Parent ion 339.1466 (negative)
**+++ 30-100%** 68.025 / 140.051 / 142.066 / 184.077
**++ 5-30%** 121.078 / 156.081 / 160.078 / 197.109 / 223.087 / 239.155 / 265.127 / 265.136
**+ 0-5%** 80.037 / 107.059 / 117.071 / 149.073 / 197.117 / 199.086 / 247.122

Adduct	[M-H]-
Candidate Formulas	C18H20N4O3 (+1.0 ppm), C14H16N10O (+8.9 ppm), C13H18F2N8O (-9.7 ppm); 51 CHNOPSFCl formulas within 10 ppm
Formula	C18H20N4O3
Precursor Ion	C18H19N4O3-
Groups	carboxylic acid, amide, benzene ring
Smiles	O=C(NC1CC(C(=O)O)CC1n1ccnn1)c1ccc2c(c1)CCC2
Name	(3R,4S)-3-(2,3-dihydro-1H-indene-5-amido)-4-(1H-1,2,3-triazol-1-yl)cyclopentane-1-carboxylic acid
Instrument	Bruker timsTOF Pro 2
Collision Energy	60 eV
Ccs	186.6
